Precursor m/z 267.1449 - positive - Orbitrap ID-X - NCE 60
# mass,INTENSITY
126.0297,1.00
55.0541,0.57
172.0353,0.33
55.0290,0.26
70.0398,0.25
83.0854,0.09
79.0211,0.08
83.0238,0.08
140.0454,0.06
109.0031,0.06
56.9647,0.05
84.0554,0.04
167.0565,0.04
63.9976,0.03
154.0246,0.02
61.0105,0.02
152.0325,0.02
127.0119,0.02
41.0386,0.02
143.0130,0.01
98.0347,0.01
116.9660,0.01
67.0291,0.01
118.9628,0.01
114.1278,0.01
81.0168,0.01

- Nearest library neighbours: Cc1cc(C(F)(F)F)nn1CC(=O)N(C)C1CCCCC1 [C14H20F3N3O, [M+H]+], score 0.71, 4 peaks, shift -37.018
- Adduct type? [M+H]+
- Deduce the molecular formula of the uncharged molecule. C12H18N4O3
- Identify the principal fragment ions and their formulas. 126.0297 C4H4N3O2+, 83.0854 C6H11+, 55.0541 C4H7+
- Canonical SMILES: CN(C(=O)c1[nH]c(=O)[nH]c(=O)c1N)C1CCCCC1
